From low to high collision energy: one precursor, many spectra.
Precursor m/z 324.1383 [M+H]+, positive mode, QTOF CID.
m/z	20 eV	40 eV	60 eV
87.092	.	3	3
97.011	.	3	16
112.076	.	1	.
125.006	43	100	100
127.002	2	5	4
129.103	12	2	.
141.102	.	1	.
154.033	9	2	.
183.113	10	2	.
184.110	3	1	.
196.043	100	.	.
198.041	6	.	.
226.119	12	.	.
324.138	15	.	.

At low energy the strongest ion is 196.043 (C9H10NO2S+), but at high energy 125.006 (C6H5OS+) outgrows it.
Neutral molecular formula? C15H21N3O3S
Proposed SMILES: CC(=O)N1CCN(C(=O)CCNC(=O)c2sccc2C)CC1
